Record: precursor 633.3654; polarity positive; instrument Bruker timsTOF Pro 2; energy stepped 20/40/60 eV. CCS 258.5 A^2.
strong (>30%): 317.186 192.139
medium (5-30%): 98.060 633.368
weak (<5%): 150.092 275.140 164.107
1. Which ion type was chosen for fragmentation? [2M+H]+
2. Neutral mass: 316.1787
3. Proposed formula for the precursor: C36H49N4O6+
4. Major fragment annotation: 317.186 C18H25N2O3+; 192.139 C12H18NO+; 98.060 C5H8NO+
5. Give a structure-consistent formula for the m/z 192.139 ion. C12H18NO+
6. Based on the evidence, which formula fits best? C18H24N2O3
7. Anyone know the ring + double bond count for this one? 8
8. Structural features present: amide; lactam; benzene ring
9. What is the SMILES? CC(C)Oc1ccc2c(c1)CCCN2C(=O)C1CCCC(=O)N1
